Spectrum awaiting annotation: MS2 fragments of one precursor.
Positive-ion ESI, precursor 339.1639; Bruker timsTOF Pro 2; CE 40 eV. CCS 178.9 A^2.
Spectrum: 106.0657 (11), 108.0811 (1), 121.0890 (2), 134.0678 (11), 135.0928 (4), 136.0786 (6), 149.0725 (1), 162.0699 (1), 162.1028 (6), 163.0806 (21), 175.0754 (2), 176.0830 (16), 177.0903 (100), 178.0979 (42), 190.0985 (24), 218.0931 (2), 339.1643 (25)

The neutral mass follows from [M+H]+ as 339.1639 - 1.0073 = 338.1566 Da.
With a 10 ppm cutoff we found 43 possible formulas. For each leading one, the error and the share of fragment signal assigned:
C11H18N10O3 +0.9 ppm, 97%
C9H20F2N10S +1.5 ppm, 96%
C17H24FN2O2P +2.0 ppm, 95%
C16H23FN4OS -3.1 ppm, 95%
C16H20F2N4O2 +3.5 ppm, 96%
Equally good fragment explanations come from C16H20F2N4O2 and C11H18N10O3. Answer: C16H20F2N4O2, with +3.5 ppm error and RDBE 8.
Formulas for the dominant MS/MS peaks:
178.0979 C9H12N3O+, loss of C7H9F2NO
162.1028 C9H12N3+, loss of C7H9F2NO2
Compound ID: N-cyclopropyl-N-(2,2-difluoroethyl)-2-({1,4,6-trimethyl-1H-pyrazolo[3,4-b]pyridin-3-yl}oxy)acetamide; molecular formula C16H20F2N4O2; SMILES Cc1cc(C)c2c(OCC(=O)N(CC(F)F)C3CC3)nn(C)c2n1
